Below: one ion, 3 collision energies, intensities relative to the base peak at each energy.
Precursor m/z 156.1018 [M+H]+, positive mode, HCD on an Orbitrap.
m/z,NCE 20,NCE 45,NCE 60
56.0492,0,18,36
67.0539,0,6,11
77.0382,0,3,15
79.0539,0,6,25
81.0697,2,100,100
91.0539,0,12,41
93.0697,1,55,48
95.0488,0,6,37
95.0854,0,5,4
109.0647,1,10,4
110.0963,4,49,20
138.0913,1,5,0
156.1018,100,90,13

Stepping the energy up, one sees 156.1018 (C8H14NO2+) lose its lead to 81.0697 (C6H9+).
Fragments: 110.0963 C7H12N+; 109.0647 C7H9O+; 95.0488 C6H7O+; 93.0697 C7H9+; 91.0539 C7H7+; 81.0697 C6H9+; 79.0539 C6H7+; 77.0382 C6H5+
Formula: C8H13NO2
Smiles: O=C(O)C12CCC(CC1)NC2
